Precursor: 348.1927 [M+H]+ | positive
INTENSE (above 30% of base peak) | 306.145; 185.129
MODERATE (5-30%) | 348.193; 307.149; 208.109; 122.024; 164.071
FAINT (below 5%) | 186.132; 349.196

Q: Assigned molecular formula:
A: C18H25N3O4
Q: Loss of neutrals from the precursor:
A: C3H6 (propene) to 306.145
Q: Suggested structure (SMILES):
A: c1cc(OC(C)C)ncc1C(=O)N1CCN(C(=O)C2CCCO2)CC1
Q: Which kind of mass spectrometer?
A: Bruker timsTOF Pro 2
Q: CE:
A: 20 eV
Q: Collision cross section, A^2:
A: 186.4
